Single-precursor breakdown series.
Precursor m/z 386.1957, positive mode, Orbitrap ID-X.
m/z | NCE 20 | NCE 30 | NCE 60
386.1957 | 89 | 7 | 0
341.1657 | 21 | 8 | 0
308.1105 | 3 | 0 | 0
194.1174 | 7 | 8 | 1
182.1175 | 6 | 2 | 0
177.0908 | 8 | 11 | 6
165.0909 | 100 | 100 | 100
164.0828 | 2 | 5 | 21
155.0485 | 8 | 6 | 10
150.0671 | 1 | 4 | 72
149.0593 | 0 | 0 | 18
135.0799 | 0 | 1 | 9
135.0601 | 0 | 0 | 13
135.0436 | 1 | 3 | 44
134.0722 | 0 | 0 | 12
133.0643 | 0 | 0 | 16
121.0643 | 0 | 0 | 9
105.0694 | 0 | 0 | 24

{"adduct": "[M+H]+", "formula": "C22H27NO5", "smiles": "COc1ccc(CCNC(=O)COc2cccc3c2OC(C)(C)C3)cc1OC"}
